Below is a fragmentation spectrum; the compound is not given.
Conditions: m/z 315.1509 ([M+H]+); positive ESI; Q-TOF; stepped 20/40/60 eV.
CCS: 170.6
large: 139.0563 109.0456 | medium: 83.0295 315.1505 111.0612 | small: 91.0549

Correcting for [M+H]+, the parent compound comes out at 315.1509 - 1.0073 = 314.1436 Da.
Accurate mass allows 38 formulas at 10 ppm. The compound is C18H19FN2O2 (+1.8 ppm, 10 rings plus double bonds).
So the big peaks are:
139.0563 C8H8FO+, loss of C10H12N2O
111.0612 C7H8F+, loss of C11H12N2O2
109.0456 C7H6F+, loss of C11H14N2O2; fluorobenzyl
83.0295 C5H4F+, loss of C13H16N2O2
Substructures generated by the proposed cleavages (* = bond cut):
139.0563 *Cc1cc(F)ccc1OC
111.0612 *Cc1cc(F)ccc1*
109.0456 *Cc1cc(F)ccc1*
Conclusion: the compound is COc1ccc(F)cc1CNCC1CC(=O)Nc2ccccc21, formula C18H19FN2O2.
